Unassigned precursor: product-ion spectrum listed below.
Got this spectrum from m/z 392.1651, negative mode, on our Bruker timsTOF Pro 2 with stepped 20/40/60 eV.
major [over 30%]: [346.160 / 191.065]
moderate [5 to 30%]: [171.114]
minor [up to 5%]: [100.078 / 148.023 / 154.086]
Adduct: [M+HCOO]-
Neutral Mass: 347.1667
Precursor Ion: C19H26N3O4S-
Fragments: 346.160 C18H24N3O2S-; 191.065 C10H11N2S-; 171.114 C8H15N2O2-; 100.078 C5H10NO-
Formula: C18H25N3O2S
Smiles: CC(NC(=O)C(C)(C)C)C(=O)NCCCc1nc2ccccc2s1
